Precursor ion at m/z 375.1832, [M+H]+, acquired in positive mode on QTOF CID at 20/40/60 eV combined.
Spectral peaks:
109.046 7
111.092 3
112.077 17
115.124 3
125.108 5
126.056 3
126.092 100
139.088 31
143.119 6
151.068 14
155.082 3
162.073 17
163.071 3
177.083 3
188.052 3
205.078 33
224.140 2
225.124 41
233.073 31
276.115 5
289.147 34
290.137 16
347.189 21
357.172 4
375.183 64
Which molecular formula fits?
C19H23FN4O3
Compound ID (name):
4-{3-[3-(4-fluoro-3-methylphenyl)-1,2,4-oxadiazol-5-yl]propanoyl}-1,3,3-trimethylpiperazin-2-one
Resolved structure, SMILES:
Cc1cc(-c2noc(CCC(=O)N3CCN(C)C(=O)C3(C)C)n2)ccc1F
